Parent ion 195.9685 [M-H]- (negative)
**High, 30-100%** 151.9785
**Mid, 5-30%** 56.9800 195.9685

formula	C5H2F3NO2S
neutral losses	CO2 (carbon dioxide) to 151.9785
smiles	n1c(C(=O)O)csc1C(F)(F)F
instrument	Orbitrap ID-X
collision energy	NCE 15
